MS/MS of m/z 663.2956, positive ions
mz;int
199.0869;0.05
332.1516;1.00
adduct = [2M+H]+
formula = C19H17N5O
fragments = 332.1516 C19H18N5O+, 199.0869 C12H11N2O+
groups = amide; nitrile; benzene ring; pyridine; pyrazole
smiles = Cc1cc(C)n(-c2ccc(C(=O)N(C)c3ncccc3C#N)cc2)n1
instrument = Bruker timsTOF Pro 2
collision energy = 40 eV
ccs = 251.4
